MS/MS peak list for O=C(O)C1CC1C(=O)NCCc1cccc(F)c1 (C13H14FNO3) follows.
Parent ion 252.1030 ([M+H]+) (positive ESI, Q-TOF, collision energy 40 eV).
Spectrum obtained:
strong:
103.0550,123.0613 [C8H8F+]
medium:
77.0395,94.0293
weak:
97.0454 [C6H6F+],102.0470,113.0243 [C5H5O3+]
